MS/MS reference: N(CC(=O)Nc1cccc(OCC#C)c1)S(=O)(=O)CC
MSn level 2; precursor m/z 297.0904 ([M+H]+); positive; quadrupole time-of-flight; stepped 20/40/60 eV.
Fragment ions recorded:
ABUNDANT (>30%) at m/z 148.0763; 122.0276.
LESS ABUNDANT (5-30%) at m/z 109.0523; 158.0607; 103.0545; 77.0386; 92.0260; 120.0813; 160.0763; 204.0904; 297.0897.
LOW ABUNDANCE (<5%) at m/z 131.0498; 187.0870; 81.0575; 130.0649; 133.0525; 91.0539; 80.0496; 146.0608; 118.0647.
